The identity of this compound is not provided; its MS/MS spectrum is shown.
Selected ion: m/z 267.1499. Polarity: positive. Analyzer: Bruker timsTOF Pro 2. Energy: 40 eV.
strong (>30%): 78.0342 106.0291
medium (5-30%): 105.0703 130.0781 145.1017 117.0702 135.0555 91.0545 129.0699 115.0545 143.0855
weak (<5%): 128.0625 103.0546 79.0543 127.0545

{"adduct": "[M+H]+", "formula": "C17H18N2O", "smiles": "Cc1ccccc1C1CCN(C(=O)c2ccccn2)C1", "name": "2-[3-(2-methylphenyl)pyrrolidine-1-carbonyl]pyridine"}
